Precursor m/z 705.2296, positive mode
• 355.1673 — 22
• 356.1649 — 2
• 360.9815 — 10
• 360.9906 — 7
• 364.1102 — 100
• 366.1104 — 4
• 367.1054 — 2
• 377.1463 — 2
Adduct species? [2M+Na]+
Which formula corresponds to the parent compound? C18H19N3O2S
Which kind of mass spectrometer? Bruker timsTOF Pro 2
Which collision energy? 20 eV
Collision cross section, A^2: 253.1
